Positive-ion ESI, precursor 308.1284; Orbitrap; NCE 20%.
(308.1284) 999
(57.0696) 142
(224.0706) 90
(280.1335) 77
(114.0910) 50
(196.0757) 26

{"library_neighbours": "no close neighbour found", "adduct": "[M+H]+", "neutral_mass": "307.1208", "formula": "C19H17NO3", "fragments": "280.1335 C18H18NO2+; 224.0706 C14H10NO2+; 57.0696 C4H9+", "neutral_losses": "CO (carbon monoxide) to 280.1335", "diagnostic_ions": "57.0696 = butyl cation", "smiles": "c12ccccc1-c1ccc(NC(=O)C(C)(C)C)cc1C(=O)C2=O", "name": "Propanamide, N-(9,10-dihydro-9,10-dioxo-2-phenanthrenyl)-2,2-dimethyl-"}
